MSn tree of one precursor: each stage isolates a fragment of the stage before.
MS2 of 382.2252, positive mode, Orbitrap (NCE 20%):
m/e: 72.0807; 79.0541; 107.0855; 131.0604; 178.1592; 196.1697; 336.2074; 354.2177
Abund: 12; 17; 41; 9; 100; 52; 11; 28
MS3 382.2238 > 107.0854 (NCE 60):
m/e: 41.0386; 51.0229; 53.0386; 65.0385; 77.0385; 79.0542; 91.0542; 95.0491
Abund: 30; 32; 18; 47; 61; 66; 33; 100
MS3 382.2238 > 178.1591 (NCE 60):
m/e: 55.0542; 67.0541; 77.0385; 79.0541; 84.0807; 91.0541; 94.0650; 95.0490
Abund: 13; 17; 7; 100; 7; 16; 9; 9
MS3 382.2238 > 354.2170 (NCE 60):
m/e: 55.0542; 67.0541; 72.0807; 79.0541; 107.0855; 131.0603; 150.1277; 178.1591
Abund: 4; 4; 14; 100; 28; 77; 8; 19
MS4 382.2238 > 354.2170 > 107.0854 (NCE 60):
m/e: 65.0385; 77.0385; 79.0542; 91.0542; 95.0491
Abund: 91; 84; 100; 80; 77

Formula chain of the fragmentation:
C21H28N5O2+ -(C13H17N5O2)-> C8H11+
C21H28N5O2+ -(C9H8N4O2)-> C12H20N+
C21H28N5O2+ -(N2)-> C21H28N3O2+ -(C13H17N3O2)-> C8H11+
Which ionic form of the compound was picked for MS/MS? [M+H]+. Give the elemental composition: C21H27N5O2. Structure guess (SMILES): CC1(C)CN(C(=O)Cc2ccc(-n3cnnn3)cc2)CC2(CC3CCC2C3)O1.
